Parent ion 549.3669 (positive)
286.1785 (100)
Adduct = [2M+Na]+
Neutral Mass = 263.1885
Formula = C16H25NO2
Fragments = 286.1785 C16H25NNaO2+
Instrument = Bruker timsTOF Pro 2
Collision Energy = 60 eV
Ccs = 239.5
